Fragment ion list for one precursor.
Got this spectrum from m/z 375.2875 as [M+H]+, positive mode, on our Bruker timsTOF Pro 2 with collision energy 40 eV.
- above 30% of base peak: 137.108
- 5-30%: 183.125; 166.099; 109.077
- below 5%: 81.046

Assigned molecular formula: C20H34N6O. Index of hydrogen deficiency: 7. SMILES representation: c1c(C(C)(C)C)nn(C(C)(C)C)c1NC(=O)NC(CC)c1cnn(CC)c1.
